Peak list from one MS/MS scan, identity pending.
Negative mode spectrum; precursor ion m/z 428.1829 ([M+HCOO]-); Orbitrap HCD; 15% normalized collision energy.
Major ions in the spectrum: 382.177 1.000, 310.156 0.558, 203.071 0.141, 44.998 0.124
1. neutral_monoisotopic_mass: 383.1845
2. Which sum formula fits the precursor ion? C22H26N3O6-
3. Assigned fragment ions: 382.177 C21H24N3O4-; 310.156 C18H20N3O2-; 203.071 C12H11O3-
4. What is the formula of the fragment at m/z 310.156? C18H20N3O2-
5. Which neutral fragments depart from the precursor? CH2O2 (formic acid from the adduct) to 382.177
6. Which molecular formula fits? C21H25N3O4
7. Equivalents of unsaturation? 11
8. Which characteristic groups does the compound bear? amide, benzene ring, imidazole
9. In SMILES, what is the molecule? c1(OC(C)C(=O)NCCCn2ccnc2)ccc2c(CCC)cc(=O)oc2c1
10. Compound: N-[3-(1H-imidazol-1-yl)propyl]-2-[(2-oxo-4-propyl-2H-chromen-7-yl)oxy]propanamide
